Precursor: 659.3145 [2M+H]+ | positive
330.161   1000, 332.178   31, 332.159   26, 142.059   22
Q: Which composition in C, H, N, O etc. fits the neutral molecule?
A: C18H20FN3O2
Q: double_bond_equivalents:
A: 10
Q: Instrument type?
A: Bruker timsTOF Pro 2
Q: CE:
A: 40 eV
